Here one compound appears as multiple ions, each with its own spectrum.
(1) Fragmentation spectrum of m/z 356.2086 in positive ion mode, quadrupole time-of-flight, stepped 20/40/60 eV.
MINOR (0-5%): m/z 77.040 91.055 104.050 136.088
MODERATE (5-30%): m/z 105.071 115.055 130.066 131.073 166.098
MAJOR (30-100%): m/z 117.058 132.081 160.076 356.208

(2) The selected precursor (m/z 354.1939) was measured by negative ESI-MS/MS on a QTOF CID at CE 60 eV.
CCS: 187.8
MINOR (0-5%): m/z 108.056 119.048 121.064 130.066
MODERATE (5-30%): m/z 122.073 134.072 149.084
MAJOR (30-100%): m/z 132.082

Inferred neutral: 355.2013 from 356.2086 as [M+H]+; 355.2012 from 354.1939 as [M-H]-
{"formula": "C19H25N5O2", "fragments": "from the [M+H]+ precursor, 160.076 C10H10NO+, 132.081 C9H10N+, 131.073 C9H9N+, 117.058 C8H7N+, 115.055 C9H7+", "smiles": "C1CC(c2nc(C)n[nH]2)C(CN(C)C(=O)c2ccc(C3CC3)nc2C)O1"}
